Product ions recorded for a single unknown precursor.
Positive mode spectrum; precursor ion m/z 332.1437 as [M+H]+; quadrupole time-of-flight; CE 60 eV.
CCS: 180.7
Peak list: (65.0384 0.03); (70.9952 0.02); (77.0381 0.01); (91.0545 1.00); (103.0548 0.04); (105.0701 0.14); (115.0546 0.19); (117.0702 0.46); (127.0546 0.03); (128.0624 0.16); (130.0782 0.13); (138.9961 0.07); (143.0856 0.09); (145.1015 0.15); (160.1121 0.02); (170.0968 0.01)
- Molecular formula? C17H21N3O2S
- What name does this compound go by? 3-benzyl-N-[4-(methoxymethyl)-1,3-thiazol-2-yl]pyrrolidine-1-carboxamide
- Structure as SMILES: COCc1csc(NC(=O)N2CCC(Cc3ccccc3)C2)n1
